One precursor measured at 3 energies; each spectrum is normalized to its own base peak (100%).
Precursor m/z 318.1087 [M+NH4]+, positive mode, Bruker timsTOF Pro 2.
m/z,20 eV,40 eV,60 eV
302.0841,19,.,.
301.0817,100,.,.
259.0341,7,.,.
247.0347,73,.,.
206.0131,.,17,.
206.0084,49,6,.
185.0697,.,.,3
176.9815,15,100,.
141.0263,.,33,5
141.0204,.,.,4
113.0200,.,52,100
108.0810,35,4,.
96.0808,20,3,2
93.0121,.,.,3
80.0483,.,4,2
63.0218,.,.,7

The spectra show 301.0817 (C13H15F2N2O2S+) as the strongest signal at low energy, with 113.0200 (C6H3F2+) taking its place at high energy.
{"formula": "C13H14F2N2O2S", "smiles": "N#CCCN(CC1CC1)S(=O)(=O)c1cccc(F)c1F"}
